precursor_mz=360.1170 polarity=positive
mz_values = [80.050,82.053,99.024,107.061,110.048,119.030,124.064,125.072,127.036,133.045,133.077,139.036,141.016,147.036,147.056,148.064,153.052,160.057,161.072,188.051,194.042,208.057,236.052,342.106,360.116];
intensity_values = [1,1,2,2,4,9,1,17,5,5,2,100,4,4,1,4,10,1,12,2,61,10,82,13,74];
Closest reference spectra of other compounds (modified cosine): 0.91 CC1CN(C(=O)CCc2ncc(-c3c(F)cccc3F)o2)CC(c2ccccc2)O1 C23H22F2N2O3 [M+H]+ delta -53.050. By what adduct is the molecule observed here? [M+H]+. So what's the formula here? C18H15F2N3O3. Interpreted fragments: 342.106 C18H14F2N3O2+; 236.052 C12H8F2NO2+; 208.057 C11H8F2NO+; 194.042 C10H6F2NO+. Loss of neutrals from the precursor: H2O (water) to 342.106. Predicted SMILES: Cn1cc(NC(=O)CCc2ncc(-c3c(F)cccc3F)o2)ccc1=O. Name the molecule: 3-[5-(2,6-difluorophenyl)-1,3-oxazol-2-yl]-N-(1-methyl-6-oxo-1,6-dihydropyridin-3-yl)propanamide. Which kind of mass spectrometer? Bruker timsTOF Pro 2. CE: stepped 20/40/60 eV.
